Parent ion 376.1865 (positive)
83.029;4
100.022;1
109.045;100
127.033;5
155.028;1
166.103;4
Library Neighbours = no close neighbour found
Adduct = [M+H]+
Candidate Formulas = C22H30ClNS (+1.3 ppm), C20H26FN3OS (+3.1 ppm), C19H28ClF2NO2 (+4.2 ppm); 69 CHNOPSFCl formulas within 10 ppm
Formula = C20H26FN3OS
Groups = amide; tertiary amine; benzene ring; thiazole; aryl fluoride
Smiles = CC(C(=O)N(c1nccs1)C1CCCCC1)N(C)Cc1cccc(F)c1
Instrument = Bruker timsTOF Pro 2
Collision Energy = 60 eV
Ccs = 188.2
